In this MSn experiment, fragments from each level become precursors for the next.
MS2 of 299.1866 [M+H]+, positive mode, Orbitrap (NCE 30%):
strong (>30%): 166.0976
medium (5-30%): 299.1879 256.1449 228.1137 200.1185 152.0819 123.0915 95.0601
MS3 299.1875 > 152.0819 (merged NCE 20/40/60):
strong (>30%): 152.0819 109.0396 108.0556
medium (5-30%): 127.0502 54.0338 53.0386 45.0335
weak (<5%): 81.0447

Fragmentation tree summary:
C17H23N4O+ -(C10H13N)-> C7H10N3O+
1. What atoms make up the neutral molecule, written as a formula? C17H22N4O
2. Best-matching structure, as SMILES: [nH]1nc(C(=O)N2CCN(C)C(Cc3ccccc3)C2)cc1C
